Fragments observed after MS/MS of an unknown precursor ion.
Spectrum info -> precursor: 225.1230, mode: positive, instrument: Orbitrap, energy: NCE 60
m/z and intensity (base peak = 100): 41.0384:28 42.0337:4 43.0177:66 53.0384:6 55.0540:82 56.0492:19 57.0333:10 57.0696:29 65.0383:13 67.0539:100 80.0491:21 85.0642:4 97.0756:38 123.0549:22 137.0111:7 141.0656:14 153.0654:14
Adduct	[M+H]+
Neutral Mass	224.1161
Precursor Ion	C11H17N2O3+
Fragments	97.0756 C5H9N2+; 67.0539 C5H7+; 57.0696 C4H9+; 55.0540 C4H7+; 43.0177 C2H3O+
Diagnostic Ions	57.0696 = butyl cation
Formula	C11H16N2O3
Rdbe	5
Groups	carboxylic acid, pyrazole
Smiles	Cc1nn(C2CCOCC2)c(C)c1C(=O)O
